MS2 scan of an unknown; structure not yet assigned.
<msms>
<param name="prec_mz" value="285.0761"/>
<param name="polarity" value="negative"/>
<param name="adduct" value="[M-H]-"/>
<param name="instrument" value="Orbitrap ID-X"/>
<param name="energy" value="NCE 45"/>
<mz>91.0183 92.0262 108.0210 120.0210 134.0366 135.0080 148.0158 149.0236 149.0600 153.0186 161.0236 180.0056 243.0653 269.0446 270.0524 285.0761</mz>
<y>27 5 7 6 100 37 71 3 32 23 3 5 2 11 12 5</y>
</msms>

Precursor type [M-H]-; M(neutral) = 285.0761 + 1.0073 = 286.0834 Da.
For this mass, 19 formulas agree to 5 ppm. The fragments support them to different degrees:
C11H15ClN4O3 +0.4 ppm, 85%
C10H15N4O4P +1.0 ppm, 92%
C14H16F2O2S -1.9 ppm, 93%
C16H14O5 -2.6 ppm, 100%
C9H11FN6O4 +2.8 ppm, 92%
Fragments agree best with C16H14O5, which has 10 rings plus double bonds and a -2.6 ppm error.
Assign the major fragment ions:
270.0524 C15H10O5-, loss of a methyl radical (CH3)
269.0446 C15H9O5-, loss of CH4
149.0600 C9H9O2-, loss of C7H4O3
135.0080 C7H3O3-, loss of C9H10O2
134.0366 C8H6O2-, loss of C8H7O3
120.0210 C7H4O2-, loss of C9H9O3
108.0210 C6H4O2-, loss of C10H9O3
92.0262 C6H4O-, loss of C10H9O4
91.0183 C6H3O-, loss of C10H10O4
Assign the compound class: Linear 1,3-diarylpropanoids
Occurrence, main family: Fabaceae
Record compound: Homobutein [C16H14O5] COc1cc(C=CC(=O)c2ccc(O)cc2O)ccc1O
